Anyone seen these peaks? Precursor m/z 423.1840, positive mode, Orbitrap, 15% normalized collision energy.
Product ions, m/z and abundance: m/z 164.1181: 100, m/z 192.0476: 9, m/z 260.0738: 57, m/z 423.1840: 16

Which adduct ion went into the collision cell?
[M+H]+
Formula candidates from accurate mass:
C10H22F4N10O4 (+1.3 ppm), C23H26N4O2S (-2.2 ppm), C15H28ClFN8OS (-2.9 ppm), C19H29ClF2N2O4 (-4.0 ppm); 82 CHNOPSFCl formulas within 5 ppm
Top-ranked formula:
C23H26N4O2S
Which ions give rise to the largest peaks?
260.0738 C14H14NO2S+; 192.0476 C10H10NOS+; 164.1181 C9H14N3+
Report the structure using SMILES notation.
c1(C(=O)Nc2sc3c(c2CN2CCN(c4ccccn4)CC2)CCCC3)ccco1
